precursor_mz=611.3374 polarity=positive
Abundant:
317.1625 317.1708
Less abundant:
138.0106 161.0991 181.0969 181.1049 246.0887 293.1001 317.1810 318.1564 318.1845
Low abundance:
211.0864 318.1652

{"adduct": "[2M+Na]+", "formula": "C19H22N2O", "fragments": "317.1625 C19H22N2NaO+, 246.0887 C15H13NNaO+", "smiles": "O=C(NCC1CC1)NC(Cc1ccccc1)c1ccccc1", "instrument": "Bruker timsTOF Pro 2", "collision_energy": "60 eV", "ccs": "254.3"}
